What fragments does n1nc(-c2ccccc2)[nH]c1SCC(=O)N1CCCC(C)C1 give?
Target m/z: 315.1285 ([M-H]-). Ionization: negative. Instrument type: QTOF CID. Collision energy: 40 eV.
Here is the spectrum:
84.9859 5 C2HN2S-
112.9821 3
144.0571 4 C8H6N3-
147.0147 70
160.0227 12
175.0207 58
188.0286 100 C9H6N3S-
216.0233 50 C10H6N3OS-
Ion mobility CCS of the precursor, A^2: 175.8
